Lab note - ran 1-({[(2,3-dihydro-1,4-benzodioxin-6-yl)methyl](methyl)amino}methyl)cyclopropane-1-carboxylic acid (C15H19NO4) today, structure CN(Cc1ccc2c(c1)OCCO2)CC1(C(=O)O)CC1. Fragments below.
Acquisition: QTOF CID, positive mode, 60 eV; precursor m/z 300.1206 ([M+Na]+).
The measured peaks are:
BIG PEAKS (over 30%): 123.045 / 149.060. MID-SIZE PEAKS (5 to 30%): 77.039 / 91.054 / 121.065 / 131.050 / 132.054 / 142.063 / 147.068. SMALL PEAKS (up to 5%): 65.041 / 144.082.
